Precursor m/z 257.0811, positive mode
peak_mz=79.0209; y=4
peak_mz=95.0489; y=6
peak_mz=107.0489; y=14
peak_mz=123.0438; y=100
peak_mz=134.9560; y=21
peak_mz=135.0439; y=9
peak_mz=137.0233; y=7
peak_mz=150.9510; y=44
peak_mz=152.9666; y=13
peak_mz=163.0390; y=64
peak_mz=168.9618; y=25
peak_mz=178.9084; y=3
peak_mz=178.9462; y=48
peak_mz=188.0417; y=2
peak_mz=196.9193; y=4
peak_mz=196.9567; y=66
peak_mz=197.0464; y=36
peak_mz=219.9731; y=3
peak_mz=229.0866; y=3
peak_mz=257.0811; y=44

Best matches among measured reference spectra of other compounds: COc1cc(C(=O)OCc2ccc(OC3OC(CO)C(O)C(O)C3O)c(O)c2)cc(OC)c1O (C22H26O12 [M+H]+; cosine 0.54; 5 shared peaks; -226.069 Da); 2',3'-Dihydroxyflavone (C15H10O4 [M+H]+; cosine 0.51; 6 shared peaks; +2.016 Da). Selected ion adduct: [M+H]+. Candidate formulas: C15H12O4 (+1.0 ppm), C8H18ClN2O3P (-2.1 ppm), C12H13FO5 (-3.4 ppm); 13 CHNOPSFCl formulas within 5 ppm. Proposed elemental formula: C15H12O4. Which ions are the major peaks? 163.0390 C9H7O3+, 123.0438 C7H7O2+, 107.0489 C7H7O+. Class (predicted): Phenylpropanoids and polyketides > Isoflavonoids > Isoflavans. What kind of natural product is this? Shikimates and Phenylpropanoids; Isoflavonoids. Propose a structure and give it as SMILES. c1(C2COc3cc(O)ccc3C2=O)ccc(O)cc1. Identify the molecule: dihydrodaidzein. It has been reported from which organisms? Pericopsis mooniana, Glycyrrhiza uralensis. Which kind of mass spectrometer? Orbitrap ID-X. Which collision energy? NCE 20%.
